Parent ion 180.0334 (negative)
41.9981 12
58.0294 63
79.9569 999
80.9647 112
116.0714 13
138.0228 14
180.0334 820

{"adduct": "[M-H]-", "candidate_formulas": "C8H8ClN3 (0.0 ppm), C5H11NO4S (-1.1 ppm), C6H4FN5O (+3.8 ppm)", "formula": "C5H11NO4S", "precursor_ion": "C5H10NO4S-", "smiles": "S(=O)(=O)(O)CCCNC(C)=O", "name": "Acamprosate", "instrument": "Orbitrap ID-X", "collision_energy": "NCE 20/45/60 merged"}
